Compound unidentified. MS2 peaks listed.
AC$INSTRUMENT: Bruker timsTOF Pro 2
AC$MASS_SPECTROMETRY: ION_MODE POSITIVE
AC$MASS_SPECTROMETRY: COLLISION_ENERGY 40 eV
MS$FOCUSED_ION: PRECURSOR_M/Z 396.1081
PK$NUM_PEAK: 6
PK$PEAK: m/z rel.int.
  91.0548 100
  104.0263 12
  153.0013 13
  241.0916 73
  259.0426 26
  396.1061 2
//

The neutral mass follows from [M+H]+ as 396.1081 - 1.0073 = 395.1008 Da.
Of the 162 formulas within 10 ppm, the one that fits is C19H19F2NO4S (+1.4 ppm, RDBE 10).
Here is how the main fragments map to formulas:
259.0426 C14H11O3S+, loss of C5H9F2NO
91.0548 C4H8FO+, loss of C15H12FNO3S
Compound: 3-(2,2-difluoroethoxy)-1-(3-phenylmethanesulfonylbenzoyl)azetidine. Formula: C19H19F2NO4S. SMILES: O=C(c1cccc(S(=O)(=O)Cc2ccccc2)c1)N1CC(OCC(F)F)C1.
